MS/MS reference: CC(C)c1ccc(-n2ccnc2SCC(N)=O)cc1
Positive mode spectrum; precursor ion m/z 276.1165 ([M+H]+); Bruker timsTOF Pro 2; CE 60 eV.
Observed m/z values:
130.0655: 1000
117.0574: 492
156.0686: 448
175.0326: 413 "C9H7N2S+"
71.9905: 394 "C2H2NS+"
103.0546: 393 "C8H7+"
201.0488: 287 "C11H9N2S+"
189.0478: 237 "C10H9N2S+"
116.0497: 214
202.0555: 212 "C11H10N2S+"
217.0798: 196 "C12H13N2S+"
148.0223: 194
144.0810: 188
143.0716: 160
91.0546: 159 "C7H7+"
157.0780: 157
Ion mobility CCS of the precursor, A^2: 166.3
